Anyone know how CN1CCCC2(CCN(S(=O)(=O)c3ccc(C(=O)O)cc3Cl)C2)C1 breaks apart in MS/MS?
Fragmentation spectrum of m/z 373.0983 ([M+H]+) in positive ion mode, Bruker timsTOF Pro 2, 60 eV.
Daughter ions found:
70.066:91[C4H8N+] 81.070:73[C6H9+] 82.065:739[C5H8N+] 85.079:126 94.066:298[C6H8N+] 95.074:188[C6H9N+] 96.082:999[C6H10N+] 97.077:77 97.089:160[C6H11N+] 98.999:453 108.081:212[C7H10N+] 110.098:793[C7H12N+] 112.112:741[C7H14N+] 122.095:439[C8H12N+] 153.139:233[C9H17N2+]
CCS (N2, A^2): 182.1
